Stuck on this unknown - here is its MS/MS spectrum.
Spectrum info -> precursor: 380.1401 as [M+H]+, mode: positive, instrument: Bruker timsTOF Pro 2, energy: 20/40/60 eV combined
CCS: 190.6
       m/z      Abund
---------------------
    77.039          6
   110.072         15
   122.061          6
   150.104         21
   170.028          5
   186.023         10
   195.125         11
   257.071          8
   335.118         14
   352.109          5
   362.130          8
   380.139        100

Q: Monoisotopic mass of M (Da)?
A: 379.1314
Q: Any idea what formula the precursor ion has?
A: C16H22N5O4S+
Q: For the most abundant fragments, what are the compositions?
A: 362.130 C16H20N5O3S+; 335.118 C15H19N4O3S+; 257.071 C9H13N4O3S+; 195.125 C9H15N4O+; 186.023 C7H8NO3S+; 150.104 C8H12N3+; 122.061 C7H8NO+; 110.072 C5H8N3+
Q: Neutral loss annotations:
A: H2O (water) to 362.130; CH3NO (formamide (or NH3 + CO)) to 335.118
Q: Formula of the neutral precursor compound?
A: C16H21N5O4S
Q: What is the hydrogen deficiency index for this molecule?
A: 9
Q: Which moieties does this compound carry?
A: lactam; sulfonamide; pyridine; pyrazole
Q: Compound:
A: 6-ethoxy-N-[1-(1-methyl-1H-pyrazol-5-yl)-2-oxopiperidin-3-yl]pyridine-3-sulfonamide
Q: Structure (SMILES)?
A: CCOc1ccc(S(=O)(=O)NC2CCCN(c3ccnn3C)C2=O)cn1
